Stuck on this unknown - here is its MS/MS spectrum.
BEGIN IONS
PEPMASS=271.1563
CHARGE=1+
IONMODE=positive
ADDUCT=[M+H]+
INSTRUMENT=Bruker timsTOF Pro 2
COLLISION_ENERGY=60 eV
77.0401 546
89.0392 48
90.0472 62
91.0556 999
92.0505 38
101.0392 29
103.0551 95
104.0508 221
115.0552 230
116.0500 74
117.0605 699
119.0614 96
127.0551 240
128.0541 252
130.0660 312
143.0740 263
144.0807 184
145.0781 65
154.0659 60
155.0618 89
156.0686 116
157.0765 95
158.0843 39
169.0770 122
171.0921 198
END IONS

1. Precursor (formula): C15H19N4O+
2. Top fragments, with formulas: 171.0921 C11H11N2+, 169.0770 C11H9N2+, 157.0765 C10H9N2+, 156.0686 C10H8N2+, 77.0401 C6H5+
3. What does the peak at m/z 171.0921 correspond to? C11H11N2+
4. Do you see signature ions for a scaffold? 77.0401 = phenyl
5. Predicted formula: C15H18N4O
6. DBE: 9
7. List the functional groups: urea; benzene ring; pyrazole
8. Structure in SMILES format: C=CCNC(=O)NCCc1ccn(-c2ccccc2)n1
